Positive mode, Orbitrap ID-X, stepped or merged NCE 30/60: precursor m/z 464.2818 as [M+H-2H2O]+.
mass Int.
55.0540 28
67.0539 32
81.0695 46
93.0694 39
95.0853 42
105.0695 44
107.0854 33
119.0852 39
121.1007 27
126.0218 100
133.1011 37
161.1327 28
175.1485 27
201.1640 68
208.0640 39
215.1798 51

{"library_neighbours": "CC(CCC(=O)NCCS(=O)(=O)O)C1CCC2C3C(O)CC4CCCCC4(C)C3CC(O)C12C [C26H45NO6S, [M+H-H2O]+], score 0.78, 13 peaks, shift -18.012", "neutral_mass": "499.2968", "candidate_formulas": "C26H45NO6S (-2.2 ppm), C30H45NOS2 (+2.8 ppm), C20H43F2N7OS2 (+3.6 ppm), C20H43FN5O6P (+4.3 ppm), C27H43F2NO3S (+5.0 ppm); 50 CHNOPSFCl formulas within 5 ppm", "formula": "C26H45NO6S", "class": "Steroids and steroid derivatives / Bile acids, alcohols and derivatives", "np_class": "Terpenoids; Steroids", "smiles": "C1CC(C(C)CCC(=O)NCCS(=O)(=O)O)C2(C)CCC3C(C(O)CC4CC(O)CCC43C)C12", "main_genus": "Homo"}
